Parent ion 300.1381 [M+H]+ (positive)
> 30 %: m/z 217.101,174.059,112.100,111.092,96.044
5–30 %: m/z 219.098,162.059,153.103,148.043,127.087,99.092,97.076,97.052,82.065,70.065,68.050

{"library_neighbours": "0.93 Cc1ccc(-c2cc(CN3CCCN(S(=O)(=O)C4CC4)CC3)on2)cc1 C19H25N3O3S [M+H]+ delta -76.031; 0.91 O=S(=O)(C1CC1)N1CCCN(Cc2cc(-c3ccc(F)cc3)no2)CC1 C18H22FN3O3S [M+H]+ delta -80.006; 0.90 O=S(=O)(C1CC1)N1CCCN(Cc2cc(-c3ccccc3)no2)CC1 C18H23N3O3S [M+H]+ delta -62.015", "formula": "C13H21N3O3S", "fragments": "217.101 C9H17N2O2S+, 174.059 C7H12NO2S+, 112.100 C6H12N2+", "smiles": "Cc1cc(CN2CCCN(S(=O)(=O)C3CC3)CC2)on1", "instrument": "Bruker timsTOF Pro 2", "collision_energy": "40 eV", "ccs": "165.7"}
